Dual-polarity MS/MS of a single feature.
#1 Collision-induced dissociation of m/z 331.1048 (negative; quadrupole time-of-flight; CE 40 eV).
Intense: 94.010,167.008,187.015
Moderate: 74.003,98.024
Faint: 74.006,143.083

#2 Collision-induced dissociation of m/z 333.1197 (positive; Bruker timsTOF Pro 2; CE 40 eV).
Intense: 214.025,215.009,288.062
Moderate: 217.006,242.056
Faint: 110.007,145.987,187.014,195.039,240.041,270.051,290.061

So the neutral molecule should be 332.1121 from 331.1048 as [M-H]-, 332.1124 from 333.1197 as [M+H]+.
1. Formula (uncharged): C13H18F2N4O2S
2. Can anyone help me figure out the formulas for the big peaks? from the [M-H]- precursor, 187.015 C7H5F2N2S-; 167.008 C7H4FN2S-; 98.024 C4H4NO2-
3. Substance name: 3-(difluoromethyl)-N-[1-(dimethylamino)-3-hydroxypropan-2-yl]-1-methyl-1H-thieno[2,3-c]pyrazole-5-carboxamide
4. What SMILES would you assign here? CN(C)CC(CO)NC(=O)c1cc2c(C(F)F)nn(C)c2s1
